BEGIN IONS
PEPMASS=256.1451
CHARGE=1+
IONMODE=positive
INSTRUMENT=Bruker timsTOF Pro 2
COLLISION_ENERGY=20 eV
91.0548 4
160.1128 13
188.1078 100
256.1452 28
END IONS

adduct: [M+H]+
formula: C15H17N3O
groups: amide; benzene ring; pyrrolidine; imidazole
smiles: N1(C(=O)c2ccc(Cn3ccnc3)cc2)CCCC1
